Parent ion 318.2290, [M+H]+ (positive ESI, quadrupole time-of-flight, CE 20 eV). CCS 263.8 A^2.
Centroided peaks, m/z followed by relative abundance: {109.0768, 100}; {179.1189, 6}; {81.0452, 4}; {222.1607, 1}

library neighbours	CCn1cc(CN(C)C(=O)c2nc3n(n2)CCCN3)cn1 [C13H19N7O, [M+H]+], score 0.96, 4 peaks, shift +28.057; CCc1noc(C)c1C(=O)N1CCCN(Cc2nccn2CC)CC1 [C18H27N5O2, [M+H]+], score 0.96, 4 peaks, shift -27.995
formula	C17H27N5O
precursor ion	C17H28N5O+
smiles	CCC(CC)n1nc(C(=O)N(C)Cc2cnn(CC)c2)cc1C
